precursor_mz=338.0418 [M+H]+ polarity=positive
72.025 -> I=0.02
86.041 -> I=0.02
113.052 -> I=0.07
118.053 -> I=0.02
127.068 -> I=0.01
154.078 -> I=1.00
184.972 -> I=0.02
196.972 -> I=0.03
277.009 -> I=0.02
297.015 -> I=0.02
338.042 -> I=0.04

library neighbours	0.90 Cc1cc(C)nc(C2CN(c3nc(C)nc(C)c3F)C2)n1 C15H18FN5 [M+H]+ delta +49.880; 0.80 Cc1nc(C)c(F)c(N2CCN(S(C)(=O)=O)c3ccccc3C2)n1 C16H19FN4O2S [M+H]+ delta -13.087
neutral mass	337.0338
formula	C13H13BrFN5
rdbe	9
smiles	Cc1nc(C)c(F)c(N2CC(c3ncc(Br)cn3)C2)n1
instrument	Bruker timsTOF Pro 2
collision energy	40 eV
ccs	171.0
